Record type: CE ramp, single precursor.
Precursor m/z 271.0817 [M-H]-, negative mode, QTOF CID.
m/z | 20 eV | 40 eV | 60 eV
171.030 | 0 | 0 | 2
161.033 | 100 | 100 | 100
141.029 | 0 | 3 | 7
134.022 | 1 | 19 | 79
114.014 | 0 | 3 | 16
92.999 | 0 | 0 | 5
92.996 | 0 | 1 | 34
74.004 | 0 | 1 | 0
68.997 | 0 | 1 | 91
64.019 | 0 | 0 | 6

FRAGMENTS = 161.033 C6H4F3N2-, 68.997 CF3-
FORMULA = C11H11F3N4O
SMILES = c1(NC(=O)NCCCC#N)cc(C(F)(F)F)ccn1
